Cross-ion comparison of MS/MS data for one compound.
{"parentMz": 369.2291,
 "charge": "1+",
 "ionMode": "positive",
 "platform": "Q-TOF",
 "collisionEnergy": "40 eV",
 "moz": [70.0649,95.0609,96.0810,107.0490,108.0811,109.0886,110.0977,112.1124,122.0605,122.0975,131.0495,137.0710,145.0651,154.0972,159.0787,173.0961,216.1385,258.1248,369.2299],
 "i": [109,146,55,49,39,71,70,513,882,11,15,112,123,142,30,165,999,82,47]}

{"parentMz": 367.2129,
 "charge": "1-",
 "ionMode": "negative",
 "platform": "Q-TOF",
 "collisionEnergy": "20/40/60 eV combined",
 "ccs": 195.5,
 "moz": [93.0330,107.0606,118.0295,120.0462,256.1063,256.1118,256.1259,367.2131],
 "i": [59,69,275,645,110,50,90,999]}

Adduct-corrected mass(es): 368.2218 from 369.2291 as [M+H]+, 368.2202 from 367.2129 as [M-H]-.
Question: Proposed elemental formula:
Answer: C21H28N4O2
Question: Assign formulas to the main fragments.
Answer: from the [M+H]+ precursor, 216.1385 C14H18NO+, 173.0961 C12H13O+, 122.0605 C7H8NO+, 112.1124 C7H14N+, 95.0609 C5H7N2+
Question: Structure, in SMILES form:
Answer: CN1CCC2(CC1)CC(NC(=O)CCc1ccnn1C)c1ccccc1O2
